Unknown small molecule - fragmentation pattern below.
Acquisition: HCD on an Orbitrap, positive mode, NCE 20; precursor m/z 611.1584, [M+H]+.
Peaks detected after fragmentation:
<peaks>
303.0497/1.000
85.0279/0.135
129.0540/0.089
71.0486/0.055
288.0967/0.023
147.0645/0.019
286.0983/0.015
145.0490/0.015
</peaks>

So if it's [M+H]+, the molecule itself is 611.1584 - 1.0073 = 610.1511 Da.
Within 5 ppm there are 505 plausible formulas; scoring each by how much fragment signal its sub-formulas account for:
C29H24F2N4O9 0.0 ppm, 100%
C25H20F6N8O4 -0.1 ppm, 100%
C28H32Cl2F4O6 -0.1 ppm, 100%
C25H29F3O14 +0.3 ppm, 100%
C27H30O16 -3.7 ppm, 100%
Coverage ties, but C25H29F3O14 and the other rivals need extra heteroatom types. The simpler C27H30O16 is right (-3.7 ppm; RDBE 13).
The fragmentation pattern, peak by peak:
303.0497 C15H11O7+, loss of C12H20O9
129.0540 C6H9O3+, loss of C21H22O13
85.0279 C4H5O2+, loss of C23H26O14
71.0486 C4H7O+, loss of C23H24O15
What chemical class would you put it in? Flavonoid glycosides
Where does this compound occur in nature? Hypericum perforatum, Styphnolobium japonicum, Vitis vinifera, Ginkgo biloba and others
We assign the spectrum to RUTIN, formula C27H30O16, SMILES CC1OC(OCC2OC(Oc3c(-c4ccc(O)c(O)c4)oc4cc(O)cc(O)c4c3=O)C(O)C(O)C2O)C(O)C(O)C1O.
